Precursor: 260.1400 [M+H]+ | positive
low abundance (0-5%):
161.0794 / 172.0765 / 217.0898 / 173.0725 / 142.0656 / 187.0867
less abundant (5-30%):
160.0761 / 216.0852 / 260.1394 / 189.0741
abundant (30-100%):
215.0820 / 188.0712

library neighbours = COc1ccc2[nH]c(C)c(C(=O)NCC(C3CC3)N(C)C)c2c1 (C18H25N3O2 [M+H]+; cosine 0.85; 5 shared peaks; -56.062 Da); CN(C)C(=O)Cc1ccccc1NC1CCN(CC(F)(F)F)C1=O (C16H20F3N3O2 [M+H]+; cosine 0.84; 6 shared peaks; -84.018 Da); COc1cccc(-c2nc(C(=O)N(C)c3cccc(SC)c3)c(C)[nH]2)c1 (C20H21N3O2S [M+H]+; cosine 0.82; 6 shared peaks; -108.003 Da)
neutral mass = 259.1321
formula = C14H17N3O2
fragments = 215.0820 C12H11N2O2+, 160.0761 C10H10NO+
smiles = c1ccc(NC(=O)c2ncoc2C)cc1CNCC
instrument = Bruker timsTOF Pro 2
collision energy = 20 eV
ccs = 167.2
